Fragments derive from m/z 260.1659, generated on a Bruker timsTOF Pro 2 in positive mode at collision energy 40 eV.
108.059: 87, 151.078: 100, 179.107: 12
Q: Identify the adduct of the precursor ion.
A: [M+H-H2O]+
Q: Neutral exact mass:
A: 277.1678
Q: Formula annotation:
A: C16H23NO3
Q: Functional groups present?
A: alcohol; methoxy; tertiary amine; benzene ring; pyrrolidine
Q: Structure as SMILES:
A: COc1cc(CN2CCC(O)(C3CC3)C2)cc(OC)c1
